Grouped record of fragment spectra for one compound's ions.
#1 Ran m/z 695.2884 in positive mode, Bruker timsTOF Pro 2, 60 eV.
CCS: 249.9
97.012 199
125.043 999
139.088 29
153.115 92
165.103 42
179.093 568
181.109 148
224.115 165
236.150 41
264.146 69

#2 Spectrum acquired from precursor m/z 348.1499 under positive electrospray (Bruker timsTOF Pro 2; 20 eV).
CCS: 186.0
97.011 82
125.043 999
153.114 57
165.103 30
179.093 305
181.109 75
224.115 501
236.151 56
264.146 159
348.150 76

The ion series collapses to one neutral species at 347.1406 from 695.2884 as [2M+H]+, 347.1426 from 348.1499 as [M+H]+.
- Which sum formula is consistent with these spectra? C16H21N5O2S
- Assign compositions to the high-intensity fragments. from the [M+H]+ precursor, 264.146 C12H18N5O2+, 224.115 C9H14N5O2+, 179.093 C8H11N4O+, 125.043 C7H9S+, 97.011 C5H5S+
- Structural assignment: O=C(NC(CC)c1cccs1)N1CCN(c2cnn(C)c2)C(=O)C1
